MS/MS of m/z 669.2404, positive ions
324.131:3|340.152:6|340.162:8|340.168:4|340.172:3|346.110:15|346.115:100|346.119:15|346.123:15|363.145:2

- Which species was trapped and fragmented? [2M+Na]+
- Assigned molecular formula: C16H16F3N3O
- Precursor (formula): C32H32F6N6NaO2+
- Instrument: Bruker timsTOF Pro 2
- Collision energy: 20 eV
